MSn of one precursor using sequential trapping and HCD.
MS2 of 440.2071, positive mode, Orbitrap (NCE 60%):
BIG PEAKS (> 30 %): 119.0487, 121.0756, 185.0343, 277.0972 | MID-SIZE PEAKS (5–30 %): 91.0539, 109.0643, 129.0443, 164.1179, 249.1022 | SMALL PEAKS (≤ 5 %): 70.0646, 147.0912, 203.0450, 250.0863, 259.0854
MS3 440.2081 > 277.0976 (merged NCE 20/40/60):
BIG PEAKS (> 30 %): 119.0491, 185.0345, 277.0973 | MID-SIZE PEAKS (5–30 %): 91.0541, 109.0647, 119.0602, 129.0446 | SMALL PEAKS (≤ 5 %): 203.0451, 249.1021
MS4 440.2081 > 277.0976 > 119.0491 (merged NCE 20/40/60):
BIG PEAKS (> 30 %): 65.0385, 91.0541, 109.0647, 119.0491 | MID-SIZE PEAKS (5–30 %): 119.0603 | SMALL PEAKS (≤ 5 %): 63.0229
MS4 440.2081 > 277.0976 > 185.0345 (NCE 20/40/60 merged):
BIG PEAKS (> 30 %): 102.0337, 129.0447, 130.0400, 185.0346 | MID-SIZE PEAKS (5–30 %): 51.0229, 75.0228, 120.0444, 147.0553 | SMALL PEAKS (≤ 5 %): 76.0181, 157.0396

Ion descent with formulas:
C26H26N5O2+ -(C9H13N3)-> C17H13N2O2+ -(C9H6N2O)-> C8H7O+
C26H26N5O2+ -(C9H13N3)-> C17H13N2O2+ -(C7H8)-> C10H5N2O2+
ADDUCT	[M+H]+
FORMULA	C26H25N5O2
SMILES	Cc1cccc(C(=O)Nc2c(C(=O)N3CCN(c4ccccn4)CC3)[nH]c3ccccc23)c1
